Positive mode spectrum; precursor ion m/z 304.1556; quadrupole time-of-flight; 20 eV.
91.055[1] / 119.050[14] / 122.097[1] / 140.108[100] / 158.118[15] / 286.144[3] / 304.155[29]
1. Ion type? [M+H]+
2. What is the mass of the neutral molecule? 303.1471
3. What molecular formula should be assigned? C17H21NO4
4. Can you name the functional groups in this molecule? carboxylic acid, amide, benzene ring, piperidine
5. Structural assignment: O=C(O)CCC1CCCCN1C(=O)C1COc2ccccc21
